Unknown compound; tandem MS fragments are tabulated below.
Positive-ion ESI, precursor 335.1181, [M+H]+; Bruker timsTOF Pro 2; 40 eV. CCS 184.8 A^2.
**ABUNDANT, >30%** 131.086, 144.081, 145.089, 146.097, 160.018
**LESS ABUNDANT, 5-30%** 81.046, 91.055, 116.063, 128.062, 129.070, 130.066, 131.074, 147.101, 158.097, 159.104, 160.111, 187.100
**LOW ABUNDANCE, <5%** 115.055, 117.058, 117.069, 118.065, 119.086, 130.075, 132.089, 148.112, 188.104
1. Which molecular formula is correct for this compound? C15H18N4O3S
2. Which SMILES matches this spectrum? n1(CC(=O)N2Cc3ccccc3CC2C)cc(S(N)(=O)=O)cn1
